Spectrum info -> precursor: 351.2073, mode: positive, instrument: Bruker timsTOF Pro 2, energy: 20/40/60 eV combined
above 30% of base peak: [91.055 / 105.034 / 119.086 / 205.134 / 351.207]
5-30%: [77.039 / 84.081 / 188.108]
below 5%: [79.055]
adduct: [M+H]+
formula: C22H26N2O2
smiles: C1CN(C(=O)c2ccccc2)CCC1NC(=O)C(C)(C)c1ccccc1
name: N-(1-benzoylpiperidin-4-yl)-2-methyl-2-phenylpropanamide
